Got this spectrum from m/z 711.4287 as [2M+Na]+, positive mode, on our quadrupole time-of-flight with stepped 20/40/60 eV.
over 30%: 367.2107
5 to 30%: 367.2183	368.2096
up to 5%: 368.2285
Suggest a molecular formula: C19H28N4O2
Q: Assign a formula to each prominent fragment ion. 367.2107 C19H28N4NaO2+
